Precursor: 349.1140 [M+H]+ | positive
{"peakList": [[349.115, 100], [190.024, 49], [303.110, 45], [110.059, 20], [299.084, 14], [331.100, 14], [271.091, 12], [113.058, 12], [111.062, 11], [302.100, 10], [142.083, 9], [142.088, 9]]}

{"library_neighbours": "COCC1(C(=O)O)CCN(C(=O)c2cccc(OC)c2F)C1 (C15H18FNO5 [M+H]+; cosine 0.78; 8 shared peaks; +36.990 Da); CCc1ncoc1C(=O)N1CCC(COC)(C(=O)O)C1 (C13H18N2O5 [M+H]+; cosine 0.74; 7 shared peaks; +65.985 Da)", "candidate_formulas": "C15H16N4O6 (-0.7 ppm), C12H20ClF3N2O4 (+1.0 ppm), C12H23ClF2N2O3S (-5.4 ppm); 97 CHNOPSFCl formulas within 10 ppm", "formula": "C15H16N4O6", "neutral_losses": "CH2O2 (formic acid (or H2O + CO)) to 303.110", "rdbe": "10", "name": "3-(methoxymethyl)-1-(5-nitro-1H-indazole-3-carbonyl)pyrrolidine-3-carboxylic acid", "smiles": "COCC1(C(=O)O)CCN(C(=O)c2n[nH]c3ccc([N+](=O)[O-])cc23)C1", "instrument": "Bruker timsTOF Pro 2", "collision_energy": "20 eV", "ccs": "178.9"}
